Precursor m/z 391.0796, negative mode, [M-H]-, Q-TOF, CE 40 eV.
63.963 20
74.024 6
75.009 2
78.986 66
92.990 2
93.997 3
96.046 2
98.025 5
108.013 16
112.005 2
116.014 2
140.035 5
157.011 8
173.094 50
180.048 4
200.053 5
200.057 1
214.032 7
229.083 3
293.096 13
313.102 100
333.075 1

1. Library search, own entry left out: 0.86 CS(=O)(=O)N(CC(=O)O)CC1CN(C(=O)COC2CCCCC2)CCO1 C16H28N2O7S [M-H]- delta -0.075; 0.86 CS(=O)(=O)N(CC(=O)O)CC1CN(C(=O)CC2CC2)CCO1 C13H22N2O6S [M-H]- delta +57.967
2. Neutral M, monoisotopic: 392.0865
3. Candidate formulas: C12H19F3N2O7S (+0.9 ppm), C11H9F5N10O (-3.1 ppm), C8H18F5N4O6P (-3.9 ppm), C23H15ClF2N2 (-5.9 ppm), C19H16F3N2O2P (-8.3 ppm); 196 CHNOPSFCl formulas within 10 ppm
4. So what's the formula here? C12H19F3N2O7S
5. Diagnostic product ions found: 74.024 = glycinate
6. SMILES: CS(=O)(=O)N(CC(=O)O)CC1CN(C(=O)COCC(F)(F)F)CCO1
7. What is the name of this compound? 2-[N-({4-[2-(2,2,2-trifluoroethoxy)acetyl]morpholin-2-yl}methyl)methanesulfonamido]acetic acid
